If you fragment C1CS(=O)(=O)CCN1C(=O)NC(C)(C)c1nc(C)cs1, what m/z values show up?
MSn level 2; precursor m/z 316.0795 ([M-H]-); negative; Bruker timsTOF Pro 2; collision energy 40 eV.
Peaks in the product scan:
**+++, 30-100%** 63.9636 [O2S-], 98.0077 [C4H4NS-], 134.0281 [C4H8NO2S-]
**++, 5-30%** 78.9875 [CH3O2S-]
**+, 0-5%** 198.0693 [C8H12N3OS-], 198.0735
